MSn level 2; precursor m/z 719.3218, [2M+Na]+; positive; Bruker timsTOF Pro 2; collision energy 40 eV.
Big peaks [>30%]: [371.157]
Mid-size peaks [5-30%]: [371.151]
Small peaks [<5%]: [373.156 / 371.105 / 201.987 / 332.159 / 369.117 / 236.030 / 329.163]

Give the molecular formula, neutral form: C16H23F3N2O3
